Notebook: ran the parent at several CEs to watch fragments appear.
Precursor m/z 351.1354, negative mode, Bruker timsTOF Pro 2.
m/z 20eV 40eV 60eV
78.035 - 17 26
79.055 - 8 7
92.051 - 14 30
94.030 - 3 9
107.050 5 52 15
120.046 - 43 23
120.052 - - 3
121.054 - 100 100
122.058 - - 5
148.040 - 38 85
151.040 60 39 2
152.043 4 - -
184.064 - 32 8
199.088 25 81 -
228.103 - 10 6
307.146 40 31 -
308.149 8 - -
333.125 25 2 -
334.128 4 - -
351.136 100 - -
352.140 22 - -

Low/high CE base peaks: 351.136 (C20H19N2O4-) / 121.054 (C7H7NO-).
Adduct	[M-H]-
Fragments	333.125 C20H17N2O3-, 307.146 C19H19N2O2-, 228.103 C14H14NO2-, 199.088 C12H11N2O-, 184.064 C11H8N2O-, 151.040 C8H7O3-, 148.040 C8H6NO2-, 121.054 C7H7NO-
Formula	C20H20N2O4
Smiles	Cc1cc(NC(=O)C2CC=CCC2C(=O)O)ccc1Oc1cccnc1
